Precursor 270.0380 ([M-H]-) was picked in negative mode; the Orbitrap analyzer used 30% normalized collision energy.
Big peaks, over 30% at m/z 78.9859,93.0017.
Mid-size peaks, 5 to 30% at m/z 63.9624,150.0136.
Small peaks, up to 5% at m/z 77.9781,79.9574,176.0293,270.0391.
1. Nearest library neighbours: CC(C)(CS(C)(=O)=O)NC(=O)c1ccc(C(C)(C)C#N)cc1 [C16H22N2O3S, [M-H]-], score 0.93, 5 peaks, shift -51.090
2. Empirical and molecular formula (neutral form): C10H13N3O2S2
3. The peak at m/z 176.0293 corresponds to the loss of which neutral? C2H6O2S
4. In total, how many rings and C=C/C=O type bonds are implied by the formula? 6
5. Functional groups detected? sulfone, thiophene, pyrimidine
6. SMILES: CC(CS(C)(=O)=O)Nc1ncnc2ccsc12
